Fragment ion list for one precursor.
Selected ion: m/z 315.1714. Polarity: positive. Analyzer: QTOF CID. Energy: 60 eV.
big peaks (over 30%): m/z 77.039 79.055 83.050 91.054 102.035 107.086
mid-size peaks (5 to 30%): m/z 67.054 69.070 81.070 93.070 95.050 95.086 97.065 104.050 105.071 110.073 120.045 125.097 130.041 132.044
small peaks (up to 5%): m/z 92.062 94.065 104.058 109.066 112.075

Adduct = [M+H]+
Formula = C18H22N2O3
Smiles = CN(C(=O)COc1ccccc1C#N)C1C2CCOC2C1(C)C
